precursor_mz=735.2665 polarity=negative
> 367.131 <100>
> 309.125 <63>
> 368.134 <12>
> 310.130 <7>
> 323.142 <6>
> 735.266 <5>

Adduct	[2M-H]-
Formula	C20H20N2O5
Fragments	367.131 C20H19N2O5-, 323.142 C19H19N2O3-, 309.125 C18H17N2O3-
Groups	carboxylic acid; amide; lactam; benzene ring
Smiles	OC(=O)COc1cccc(CNC(=O)c2ccc(N3CCCC3=O)cc2)c1
Instrument	Bruker timsTOF Pro 2
Collision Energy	stepped 20/40/60 eV
Ccs	250.9
